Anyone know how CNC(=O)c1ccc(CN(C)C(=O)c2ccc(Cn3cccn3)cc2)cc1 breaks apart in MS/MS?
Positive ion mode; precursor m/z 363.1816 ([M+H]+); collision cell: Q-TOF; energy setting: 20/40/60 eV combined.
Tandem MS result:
Peak,Product m/z,Relative intensity [%]
1,91.055,100
2,119.050,45
3,120.082,16
4,146.061,15
5,266.118,96
6,295.144,35
7,332.139,25
8,363.182,39
Collision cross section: 180.9
